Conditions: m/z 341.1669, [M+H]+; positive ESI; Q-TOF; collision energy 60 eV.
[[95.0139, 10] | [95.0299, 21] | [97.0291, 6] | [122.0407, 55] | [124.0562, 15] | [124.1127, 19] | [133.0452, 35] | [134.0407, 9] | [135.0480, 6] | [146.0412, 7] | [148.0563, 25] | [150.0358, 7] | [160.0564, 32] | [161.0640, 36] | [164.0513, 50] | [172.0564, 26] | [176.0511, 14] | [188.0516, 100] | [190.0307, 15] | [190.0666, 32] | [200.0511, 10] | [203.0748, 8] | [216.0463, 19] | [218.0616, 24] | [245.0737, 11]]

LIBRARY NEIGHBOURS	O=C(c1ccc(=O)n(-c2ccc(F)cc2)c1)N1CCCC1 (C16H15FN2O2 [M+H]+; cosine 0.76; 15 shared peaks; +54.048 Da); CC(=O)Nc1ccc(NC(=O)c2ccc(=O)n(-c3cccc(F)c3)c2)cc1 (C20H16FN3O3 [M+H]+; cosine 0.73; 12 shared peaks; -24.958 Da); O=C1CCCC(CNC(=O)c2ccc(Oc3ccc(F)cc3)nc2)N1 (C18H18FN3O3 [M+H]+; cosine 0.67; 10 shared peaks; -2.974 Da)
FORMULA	C20H21FN2O2
FRAGMENTS	218.0616 C12H9FNO2+, 216.0463 C12H7FNO2+, 190.0666 C11H9FNO+, 188.0516 C11H7FNO+, 172.0564 C11H7FN+, 161.0640 C10H8FN+, 160.0564 C10H7FN+, 95.0299 C6H4F+
SMILES	O=C(c1ccc(=O)n(-c2ccc(F)cc2)c1)N1CCC2CCCCC21
NAME	1-(4-fluorophenyl)-5-(octahydro-1H-indole-1-carbonyl)-1,2-dihydropyridin-2-one
